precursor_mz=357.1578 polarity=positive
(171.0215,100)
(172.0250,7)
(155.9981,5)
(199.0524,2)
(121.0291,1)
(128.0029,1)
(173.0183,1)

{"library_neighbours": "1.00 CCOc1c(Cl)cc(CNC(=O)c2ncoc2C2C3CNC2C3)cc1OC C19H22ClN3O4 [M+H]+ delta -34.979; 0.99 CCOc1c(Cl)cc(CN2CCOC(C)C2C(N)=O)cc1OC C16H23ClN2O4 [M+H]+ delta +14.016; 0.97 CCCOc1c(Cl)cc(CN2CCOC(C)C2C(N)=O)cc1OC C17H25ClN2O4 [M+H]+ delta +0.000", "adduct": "[M+H]+", "formula": "C17H25ClN2O4", "precursor_ion": "C17H26ClN2O4+", "smiles": "CCOc1c(Cl)cc(CN2CCCC2(COC)C(N)=O)cc1OC", "name": "1-[(3-chloro-4-ethoxy-5-methoxyphenyl)methyl]-2-(methoxymethyl)pyrrolidine-2-carboxamide", "instrument": "Bruker timsTOF Pro 2", "collision_energy": "40 eV", "ccs": "186.9"}
